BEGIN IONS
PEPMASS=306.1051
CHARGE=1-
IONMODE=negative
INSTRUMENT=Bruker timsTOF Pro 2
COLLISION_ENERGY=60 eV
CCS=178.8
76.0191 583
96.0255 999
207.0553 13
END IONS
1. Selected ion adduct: [M-H]-
2. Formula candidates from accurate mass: C18H14FN3O (+0.9 ppm), C13H23ClNO3P (+6.4 ppm), C14H20ClF2NO2 (-8.7 ppm); 38 CHNOPSFCl formulas within 10 ppm
3. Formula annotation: C18H14FN3O
4. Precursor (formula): C18H13FN3O-
5. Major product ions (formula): 96.0255 C5H3FN-; 76.0191 C5H2N-
6. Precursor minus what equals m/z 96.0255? C13H10N2O
7. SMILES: c1(NC(=O)c2ccncc2F)ccc(Cc2ccncc2)cc1
